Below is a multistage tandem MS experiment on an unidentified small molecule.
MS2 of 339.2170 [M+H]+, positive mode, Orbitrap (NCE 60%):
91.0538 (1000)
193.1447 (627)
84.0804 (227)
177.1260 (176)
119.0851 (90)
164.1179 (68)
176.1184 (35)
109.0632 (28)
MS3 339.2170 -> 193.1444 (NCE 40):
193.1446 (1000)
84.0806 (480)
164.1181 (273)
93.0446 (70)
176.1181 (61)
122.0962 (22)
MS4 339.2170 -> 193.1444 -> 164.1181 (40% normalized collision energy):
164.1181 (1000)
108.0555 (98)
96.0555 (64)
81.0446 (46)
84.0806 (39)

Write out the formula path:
C20H27N4O+ -(C10H10O)-> C10H17N4+ -(CH3N)-> C9H14N3+
{"formula": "C20H26N4O", "smiles": "CCC(C(=O)NCc1nccc(N2CCCCC2)n1)c1ccccc1"}
